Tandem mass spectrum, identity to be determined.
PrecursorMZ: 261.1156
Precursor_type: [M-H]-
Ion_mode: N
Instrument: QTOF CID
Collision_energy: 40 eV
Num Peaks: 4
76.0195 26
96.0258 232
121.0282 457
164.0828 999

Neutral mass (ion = [M-H]-): 261.1156 + 1.0073 = 262.1229 Da.
Accurate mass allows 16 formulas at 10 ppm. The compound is C13H15FN4O (-0.4 ppm, 8 rings plus double bonds).
Subformula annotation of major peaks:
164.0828 C8H10N3O-, loss of C5H4FN
121.0282 C5H3N3O-, loss of C8H11FN
96.0258 C5H3FN-, loss of C8H11N3O
Pretty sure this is CCCCc1cc(NC(=O)c2cncc(F)c2)[nH]n1 - formula checks out as C13H15FN4O.
